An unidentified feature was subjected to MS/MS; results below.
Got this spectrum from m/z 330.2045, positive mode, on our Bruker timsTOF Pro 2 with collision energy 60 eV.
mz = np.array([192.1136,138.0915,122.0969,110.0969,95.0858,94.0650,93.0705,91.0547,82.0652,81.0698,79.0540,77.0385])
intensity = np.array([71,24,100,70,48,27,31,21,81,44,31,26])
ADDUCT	[M+H]+
FORMULA	C16H23N7O
SMILES	Cn1nnnc1CN1CC2CCCC2(c2nc(CC3CC3)no2)C1
